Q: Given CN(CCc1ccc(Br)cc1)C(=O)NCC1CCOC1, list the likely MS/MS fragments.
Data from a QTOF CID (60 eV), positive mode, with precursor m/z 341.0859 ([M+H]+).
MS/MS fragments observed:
77.039	5	C6H5+
78.046	15	C6H6+
103.055	19	C8H7+
104.062	100	C8H8+
182.981	6	C8H8Br+
